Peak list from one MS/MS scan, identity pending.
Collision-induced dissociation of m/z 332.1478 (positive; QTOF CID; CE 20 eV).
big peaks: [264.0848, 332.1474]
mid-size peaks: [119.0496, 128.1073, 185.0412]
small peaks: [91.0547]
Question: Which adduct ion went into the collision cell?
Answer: [M+H]+
Question: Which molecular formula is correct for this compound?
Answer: C16H20F3NO3
Question: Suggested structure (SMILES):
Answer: OCC(NC1COC2(CCC2)C1)c1ccccc1OC(F)(F)F
